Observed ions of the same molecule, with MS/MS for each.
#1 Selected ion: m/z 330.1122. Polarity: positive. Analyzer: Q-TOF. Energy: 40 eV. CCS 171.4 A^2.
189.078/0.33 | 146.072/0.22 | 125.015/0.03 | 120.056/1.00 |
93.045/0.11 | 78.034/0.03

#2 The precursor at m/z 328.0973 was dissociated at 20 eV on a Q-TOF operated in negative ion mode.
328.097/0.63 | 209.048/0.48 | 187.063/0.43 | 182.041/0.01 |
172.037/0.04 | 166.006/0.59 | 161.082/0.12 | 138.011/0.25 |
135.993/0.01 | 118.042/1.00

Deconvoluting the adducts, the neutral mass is 329.1049 from 330.1122 as [M+H]+, 329.1046 from 328.0973 as [M-H]-.
Assigned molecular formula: C16H16ClN5O
Write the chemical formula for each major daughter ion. from the [M+H]+ precursor, 189.078 C9H9N4O+; 146.072 C8H8N3+; 120.056 C6H6N3+
Assigned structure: CC(NC(=O)NCc1ccc(Cl)cc1)c1nnc2ccccn12
